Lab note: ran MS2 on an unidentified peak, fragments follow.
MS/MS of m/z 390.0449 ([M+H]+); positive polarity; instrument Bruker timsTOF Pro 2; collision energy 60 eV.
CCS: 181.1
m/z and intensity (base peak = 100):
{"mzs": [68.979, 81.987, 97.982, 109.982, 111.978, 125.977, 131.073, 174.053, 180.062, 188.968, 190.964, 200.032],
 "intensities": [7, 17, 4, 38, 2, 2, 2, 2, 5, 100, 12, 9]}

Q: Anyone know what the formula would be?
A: C16H14F3NO3S2
Q: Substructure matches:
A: amide; benzene ring; thiophene; trifluoromethyl
Q: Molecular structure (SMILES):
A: CS(=O)(=O)c1cc(C(=O)N2CCCc3c2cccc3C(F)(F)F)cs1
